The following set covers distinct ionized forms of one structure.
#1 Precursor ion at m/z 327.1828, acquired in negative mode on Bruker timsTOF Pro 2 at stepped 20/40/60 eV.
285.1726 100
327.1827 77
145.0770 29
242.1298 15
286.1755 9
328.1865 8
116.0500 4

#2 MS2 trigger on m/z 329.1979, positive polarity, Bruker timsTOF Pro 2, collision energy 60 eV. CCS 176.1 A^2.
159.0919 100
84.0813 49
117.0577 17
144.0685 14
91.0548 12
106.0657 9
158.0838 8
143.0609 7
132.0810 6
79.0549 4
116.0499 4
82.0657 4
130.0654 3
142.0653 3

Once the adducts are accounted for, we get 328.1901 from 327.1828 as [M-H]-; 328.1906 from 329.1979 as [M+H]+.
formula	C18H24N4O2
fragments	from the [M-H]- precursor, 285.1726 C16H21N4O-, 242.1298 C14H16N3O-, 145.0770 C9H9N2-, 116.0500 C8H6N-
smiles	CC(=O)N1CCC(C)(C(=O)NCc2nc3cccc(C)c3n2C)C1
